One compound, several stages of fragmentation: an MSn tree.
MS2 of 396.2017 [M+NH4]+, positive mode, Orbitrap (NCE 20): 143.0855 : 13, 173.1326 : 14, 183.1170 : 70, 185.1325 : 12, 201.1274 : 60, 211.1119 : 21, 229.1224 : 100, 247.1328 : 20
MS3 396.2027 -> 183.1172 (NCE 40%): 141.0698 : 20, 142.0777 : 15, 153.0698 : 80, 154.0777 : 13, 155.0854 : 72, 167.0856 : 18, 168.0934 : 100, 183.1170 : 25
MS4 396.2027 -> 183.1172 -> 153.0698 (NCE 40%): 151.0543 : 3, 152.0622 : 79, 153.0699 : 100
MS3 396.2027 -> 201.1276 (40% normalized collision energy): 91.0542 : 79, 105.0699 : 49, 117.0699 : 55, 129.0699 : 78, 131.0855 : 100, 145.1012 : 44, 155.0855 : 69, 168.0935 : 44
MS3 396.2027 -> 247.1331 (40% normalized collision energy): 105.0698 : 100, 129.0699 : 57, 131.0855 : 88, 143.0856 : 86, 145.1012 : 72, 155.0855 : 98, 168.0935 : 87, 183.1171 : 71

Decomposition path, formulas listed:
C20H30NO7+ -(C6H15NO7)-> C14H15+ -(C2H6)-> C12H9+
C20H30NO7+ -(C6H13NO6)-> C14H17O+
C20H30NO7+ -(C5H11NO4)-> C15H19O3+
1. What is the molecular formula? C20H26O7
2. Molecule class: Lipids and lipid-like molecules > Prenol lipids > Terpene lactones
3. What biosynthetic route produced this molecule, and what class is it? Terpenoids / Sesquiterpenoids / Germacrane sesquiterpenoids
4. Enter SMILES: C=C(C(=O)OC1CC(C)=CCCC(CO)=CC2OC(=O)C(=C)C21)C(O)CO
5. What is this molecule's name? cnicin
